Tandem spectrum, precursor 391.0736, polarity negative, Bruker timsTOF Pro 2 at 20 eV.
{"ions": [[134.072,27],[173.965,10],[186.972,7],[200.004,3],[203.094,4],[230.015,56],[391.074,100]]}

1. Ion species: [M-H]-
2. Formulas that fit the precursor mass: C18H18Cl2N4O2 (+0.5 ppm), C22H17O5P (-1.2 ppm), C17H17F4O4P (+2.1 ppm), C15H22FN2O3PS2 (+3.9 ppm), C12H12F4N8OS (+4.6 ppm); 200 CHNOPSFCl formulas within 10 ppm
3. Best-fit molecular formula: C18H18Cl2N4O2
4. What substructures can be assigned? urea; benzene ring; morpholine; pyrimidine; aryl chloride
5. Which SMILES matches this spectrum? O=C(Nc1cnc(C2CC2)nc1)N1CCOC(c2ccc(Cl)c(Cl)c2)C1
